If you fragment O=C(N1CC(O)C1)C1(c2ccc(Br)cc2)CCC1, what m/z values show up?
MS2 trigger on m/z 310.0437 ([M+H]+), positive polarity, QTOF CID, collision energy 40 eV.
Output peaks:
115.0548 8
116.0625 100
130.0783 14 C10H10+
168.9652 16 C7H6Br+
180.9655 20 C8H6Br+
194.9815 9 C9H8Br+
254.0183 24 C11H13BrNO+
